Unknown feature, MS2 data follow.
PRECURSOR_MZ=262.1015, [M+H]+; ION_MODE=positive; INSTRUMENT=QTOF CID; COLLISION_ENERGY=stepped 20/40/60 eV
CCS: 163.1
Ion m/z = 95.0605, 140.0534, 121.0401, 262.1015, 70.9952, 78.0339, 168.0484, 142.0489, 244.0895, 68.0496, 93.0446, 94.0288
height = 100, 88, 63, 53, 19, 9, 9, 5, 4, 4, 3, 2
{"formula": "C13H15N3OS", "rdbe": "8", "groups": "amide; pyridine; thiazole", "smiles": "n1c(CC(=O)Nc2cccnc2)csc1C(C)C", "name": "2-[2-(propan-2-yl)-1,3-thiazol-4-yl]-N-(pyridin-3-yl)acetamide"}
